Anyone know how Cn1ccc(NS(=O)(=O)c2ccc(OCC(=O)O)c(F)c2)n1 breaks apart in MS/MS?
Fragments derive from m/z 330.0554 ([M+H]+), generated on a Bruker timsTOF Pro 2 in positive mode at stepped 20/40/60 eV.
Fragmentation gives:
69.045 5 C3H5N2+
96.056 83
97.064 56
110.072 3
160.018 5 C4H6N3O2S+
165.046 5
190.042 3
191.048 3
204.057 5
205.065 9
264.078 22
330.056 100 C12H13FN3O5S+
CCS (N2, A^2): 176.0
